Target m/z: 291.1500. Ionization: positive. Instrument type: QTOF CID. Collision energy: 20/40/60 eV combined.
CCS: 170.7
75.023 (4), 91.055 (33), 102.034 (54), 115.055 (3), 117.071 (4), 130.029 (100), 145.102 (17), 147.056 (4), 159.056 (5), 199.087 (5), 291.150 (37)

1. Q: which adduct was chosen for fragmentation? [M+H]+
2. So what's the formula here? C19H18N2O
3. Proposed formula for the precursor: C19H19N2O+
4. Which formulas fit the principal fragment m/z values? 130.029 C8H4NO+, 102.034 C7H4N+, 91.055 C7H7+
5. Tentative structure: N#Cc1ccc(C(=O)N2CCCC2Cc2ccccc2)cc1
